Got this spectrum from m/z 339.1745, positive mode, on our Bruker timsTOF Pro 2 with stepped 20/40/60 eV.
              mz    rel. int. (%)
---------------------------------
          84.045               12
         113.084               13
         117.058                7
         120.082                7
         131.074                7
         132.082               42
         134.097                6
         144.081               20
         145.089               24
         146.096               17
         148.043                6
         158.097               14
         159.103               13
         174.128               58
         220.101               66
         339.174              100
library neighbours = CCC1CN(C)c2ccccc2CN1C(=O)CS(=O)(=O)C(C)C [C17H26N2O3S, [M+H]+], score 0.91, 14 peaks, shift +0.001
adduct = [M+H]+
candidate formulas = C15H20F2N6O (+1.6 ppm), C17H26N2O3S (+2.4 ppm), C14H24F6O2 (-2.4 ppm), C12H27ClN6OS (+4.9 ppm), C14H22N6O4 (-9.0 ppm); 43 CHNOPSFCl formulas within 10 ppm
formula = C17H26N2O3S
fragments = 220.101 C9H18NO3S+; 174.128 C12H16N+; 158.097 C11H12N+; 146.096 C10H12N+; 145.089 C10H11N+; 144.081 C10H10N+; 132.082 C9H10N+; 113.084 C6H11NO+
smiles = CCCS(=O)(=O)CC(=O)N1Cc2ccccc2N(C)CC1CC
